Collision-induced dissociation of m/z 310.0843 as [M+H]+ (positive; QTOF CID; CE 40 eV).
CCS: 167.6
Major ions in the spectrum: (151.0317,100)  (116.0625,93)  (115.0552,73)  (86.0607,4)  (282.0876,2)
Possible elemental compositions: C15H16ClNO4 (+0.8 ppm), C14H8FN7O (-1.3 ppm), C16H17ClFNS (+5.2 ppm), C8H10F3N7O3 (-8.7 ppm); 54 CHNOPSFCl formulas within 10 ppm
What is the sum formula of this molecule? C15H16ClNO4
Product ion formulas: 151.0317 C9H8Cl+, 116.0625 C9H8+, 115.0552 C9H7+, 86.0607 C4H8NO+
Which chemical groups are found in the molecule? carboxylic acid; amide; benzene ring; morpholine; aryl chloride
Structure, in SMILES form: O=C(O)C1CN(C(=O)C2(c3ccc(Cl)cc3)CC2)CCO1
